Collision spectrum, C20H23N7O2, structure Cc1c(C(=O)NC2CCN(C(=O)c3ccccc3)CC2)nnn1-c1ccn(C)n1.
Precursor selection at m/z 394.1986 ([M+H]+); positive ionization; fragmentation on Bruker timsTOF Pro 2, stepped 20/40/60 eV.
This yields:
strong (>30%): 162.067 105.034
medium (5-30%): 394.200 366.194 188.108 187.124 186.092 180.077 164.083 136.087 134.071 124.088 77.039
weak (<5%): 152.082 122.072 108.056
